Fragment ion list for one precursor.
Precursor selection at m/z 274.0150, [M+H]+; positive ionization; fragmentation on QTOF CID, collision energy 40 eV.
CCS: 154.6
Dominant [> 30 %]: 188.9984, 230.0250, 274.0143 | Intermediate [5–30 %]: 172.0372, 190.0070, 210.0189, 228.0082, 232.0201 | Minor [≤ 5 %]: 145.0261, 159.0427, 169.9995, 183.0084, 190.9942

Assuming [M+H]+, what neutral mass results? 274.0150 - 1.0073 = 273.0077 Da.
34 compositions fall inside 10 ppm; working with C11H6F3NO2S (+2.2 ppm; RDBE 8).
Assign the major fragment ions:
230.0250 C10H7F3NS+, loss of carbon dioxide (CO2)
228.0082 C10H5F3NS+, loss of formic acid (or H2O + CO) (CH2O2)
210.0189 C10H6F2NS+, loss of CHFO2
Candidate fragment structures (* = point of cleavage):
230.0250 *c1cnc(-c2ccc(C(F)(F)F)cc2)s1
228.0082 *c1cnc(-c2ccc(C(F)(F)F)cc2)s1
Solution: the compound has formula C11H6F3NO2S and SMILES O=C(O)c1cnc(-c2ccc(C(F)(F)F)cc2)s1.
